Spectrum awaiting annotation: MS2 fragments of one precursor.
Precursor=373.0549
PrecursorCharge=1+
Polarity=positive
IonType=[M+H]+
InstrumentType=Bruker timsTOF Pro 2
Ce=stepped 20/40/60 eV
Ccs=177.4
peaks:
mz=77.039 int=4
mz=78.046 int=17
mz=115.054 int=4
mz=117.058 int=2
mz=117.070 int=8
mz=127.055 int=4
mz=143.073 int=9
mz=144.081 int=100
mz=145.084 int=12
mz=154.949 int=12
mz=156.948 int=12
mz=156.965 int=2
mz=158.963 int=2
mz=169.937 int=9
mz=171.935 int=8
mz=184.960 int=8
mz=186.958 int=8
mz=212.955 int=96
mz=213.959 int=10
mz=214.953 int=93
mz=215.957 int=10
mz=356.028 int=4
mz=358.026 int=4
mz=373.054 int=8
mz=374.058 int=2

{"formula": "C18H17BrN2O2", "smiles": "c1cc(OC)c(Br)cc1C(=O)NCCc1c[nH]c2ccccc12", "name": "3-bromo-N-[2-(1H-indol-3-yl)ethyl]-4-methoxybenzamide"}
